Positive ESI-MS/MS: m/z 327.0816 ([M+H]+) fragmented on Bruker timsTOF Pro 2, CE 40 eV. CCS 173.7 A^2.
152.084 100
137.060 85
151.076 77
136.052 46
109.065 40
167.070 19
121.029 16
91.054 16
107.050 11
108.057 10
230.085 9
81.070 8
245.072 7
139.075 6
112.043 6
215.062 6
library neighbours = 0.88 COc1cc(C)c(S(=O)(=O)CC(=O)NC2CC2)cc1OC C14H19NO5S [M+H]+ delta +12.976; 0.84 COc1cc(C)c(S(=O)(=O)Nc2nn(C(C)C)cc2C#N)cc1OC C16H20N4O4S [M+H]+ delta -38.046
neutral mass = 326.0737
candidate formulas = C14H15FN2O4S (+2.0 ppm), C12H12F2N6OS (-5.6 ppm), C7H15F4N4O4P (-7.3 ppm), C14H18ClF3OS (+7.4 ppm); 87 CHNOPSFCl formulas within 10 ppm
formula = C14H15FN2O4S
fragments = 139.075 C8H11O2+; 136.052 C8H8O2+; 109.065 C7H9O+; 108.057 C7H8O+; 107.050 C7H7O+; 91.054 C7H7+
groups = methoxy; sulfonamide; benzene ring; pyridine; aryl fluoride
smiles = c1(F)ccc(NS(=O)(=O)c2cc(OC)c(OC)cc2C)nc1
